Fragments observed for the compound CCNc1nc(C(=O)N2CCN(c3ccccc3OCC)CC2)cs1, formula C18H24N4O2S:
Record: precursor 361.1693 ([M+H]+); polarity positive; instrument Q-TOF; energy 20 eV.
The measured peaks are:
(361.1696, 100.0) <C18H25N4O2S+>,
(198.0699, 68.7) <C8H12N3OS+>,
(318.1274, 20.2) <C16H20N3O2S+>,
(224.0855, 16.1) <C10H14N3OS+>,
(155.0278, 7.4) <C6H7N2OS+>,
(343.1591, 2.1) <C18H23N4OS+>,
(164.1068, 2.0) <C10H14NO+>
CCS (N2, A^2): 191.4
